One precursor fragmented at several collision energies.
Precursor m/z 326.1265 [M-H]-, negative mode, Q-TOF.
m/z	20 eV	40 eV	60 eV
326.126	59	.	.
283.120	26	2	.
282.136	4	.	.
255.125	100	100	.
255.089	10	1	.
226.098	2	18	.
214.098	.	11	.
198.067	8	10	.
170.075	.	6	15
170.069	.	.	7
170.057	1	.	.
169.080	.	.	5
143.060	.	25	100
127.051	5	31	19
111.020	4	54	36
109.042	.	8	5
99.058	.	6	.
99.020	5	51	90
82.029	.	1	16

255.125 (C14H15N4O-) rules the low-energy spectrum, and 143.060 (C9H7N2-) rules the high-energy one.
FRAGMENTS	283.120 C15H15N4O2-; 255.125 C14H15N4O-; 226.098 C13H12N3O-; 214.098 C12H12N3O-; 143.060 C9H7N2-; 127.051 C5H7N2O2-; 111.020 C4H3N2O2-; 99.020 C3H3N2O2-
FORMULA	C16H17N5O3
SMILES	c1cc(CNC(=O)CCC2NC(=O)NC2=O)ccc1-c1ccn[nH]1
NAME	3-(2,5-dioxoimidazolidin-4-yl)-N-{[4-(1H-pyrazol-5-yl)phenyl]methyl}propanamide
